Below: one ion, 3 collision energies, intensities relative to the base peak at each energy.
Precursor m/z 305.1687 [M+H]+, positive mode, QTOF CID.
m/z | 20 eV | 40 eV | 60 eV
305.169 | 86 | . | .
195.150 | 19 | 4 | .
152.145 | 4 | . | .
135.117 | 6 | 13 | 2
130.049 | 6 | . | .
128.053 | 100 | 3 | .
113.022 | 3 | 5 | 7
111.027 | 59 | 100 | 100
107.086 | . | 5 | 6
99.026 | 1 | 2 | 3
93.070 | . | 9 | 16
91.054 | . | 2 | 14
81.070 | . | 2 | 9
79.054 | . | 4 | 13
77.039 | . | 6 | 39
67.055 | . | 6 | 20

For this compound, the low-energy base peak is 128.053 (C6H10NS+) and the high-energy base peak is 111.027 (C6H7S+).
Question: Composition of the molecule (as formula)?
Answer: C17H24N2OS
Question: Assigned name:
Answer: 3-[2-(thiophen-2-yl)ethyl]-1-{tricyclo[5.2.1.0,2,6]decan-8-yl}urea
Question: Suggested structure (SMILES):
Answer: O=C(NCCc1cccs1)NC1CC2CC1C1CCCC21
